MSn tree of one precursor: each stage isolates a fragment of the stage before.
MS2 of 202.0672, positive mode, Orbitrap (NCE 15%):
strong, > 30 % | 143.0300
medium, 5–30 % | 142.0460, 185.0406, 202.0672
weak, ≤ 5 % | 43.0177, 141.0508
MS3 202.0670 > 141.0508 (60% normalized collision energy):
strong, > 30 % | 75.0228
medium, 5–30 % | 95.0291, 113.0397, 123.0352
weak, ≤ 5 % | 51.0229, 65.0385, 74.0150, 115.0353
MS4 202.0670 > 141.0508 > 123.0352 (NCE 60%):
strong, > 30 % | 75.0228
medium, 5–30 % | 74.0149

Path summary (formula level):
C9H10F2NO2+ -(CH3NO2)-> C8H7F2+
{"adduct": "[M+H]+", "formula": "C9H9F2NO2", "smiles": "NC(CC(=O)O)c1c(F)cccc1F"}
